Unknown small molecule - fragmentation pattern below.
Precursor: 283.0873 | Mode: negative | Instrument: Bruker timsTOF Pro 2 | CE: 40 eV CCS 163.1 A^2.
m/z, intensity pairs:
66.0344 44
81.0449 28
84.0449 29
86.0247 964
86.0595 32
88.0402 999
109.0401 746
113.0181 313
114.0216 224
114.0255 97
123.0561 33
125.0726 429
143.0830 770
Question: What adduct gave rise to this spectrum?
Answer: [M-H]-
Question: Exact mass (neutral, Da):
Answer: 284.0943
Question: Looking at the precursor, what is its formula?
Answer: C11H15N4O3S-
Question: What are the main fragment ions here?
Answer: 143.0830 C6H11N2O2-, 88.0402 C3H6NO2-, 86.0247 C3H4NO2-
Question: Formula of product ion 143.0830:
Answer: C6H11N2O2-
Question: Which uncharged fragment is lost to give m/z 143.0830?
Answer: C5H4N2OS
Question: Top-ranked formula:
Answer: C11H16N4O3S
Question: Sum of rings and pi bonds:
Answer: 6
Question: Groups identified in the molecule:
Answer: amide, urea, morpholine, thiazole
Question: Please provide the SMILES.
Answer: CNC(=O)C1CN(C(=O)Nc2nc(C)cs2)CCO1
